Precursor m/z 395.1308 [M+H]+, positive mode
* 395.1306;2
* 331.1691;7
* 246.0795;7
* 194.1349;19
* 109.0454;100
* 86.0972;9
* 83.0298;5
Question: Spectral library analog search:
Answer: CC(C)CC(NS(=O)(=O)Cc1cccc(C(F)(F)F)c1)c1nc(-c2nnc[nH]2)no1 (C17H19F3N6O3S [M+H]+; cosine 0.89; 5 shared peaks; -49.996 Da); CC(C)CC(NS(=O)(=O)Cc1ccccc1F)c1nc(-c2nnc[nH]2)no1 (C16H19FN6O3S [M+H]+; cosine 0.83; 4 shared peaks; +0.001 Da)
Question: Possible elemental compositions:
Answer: C16H19FN6O3S (+3.0 ppm), C10H24F2N6O4S2 (-8.4 ppm), C15H24ClF5N2S (-8.5 ppm); 166 CHNOPSFCl formulas within 10 ppm
Question: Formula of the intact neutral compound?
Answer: C16H19FN6O3S
Question: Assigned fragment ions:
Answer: 109.0454 C7H6F+, 86.0972 C5H12N+
Question: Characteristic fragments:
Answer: 109.0454 = fluorobenzyl
Question: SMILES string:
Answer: CC(C)(C)C(NS(=O)(=O)Cc1ccc(F)cc1)c1nc(-c2nnc[nH]2)no1
Question: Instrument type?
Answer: Bruker timsTOF Pro 2
Question: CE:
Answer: 20/40/60 eV combined
Question: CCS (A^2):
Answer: 191.3
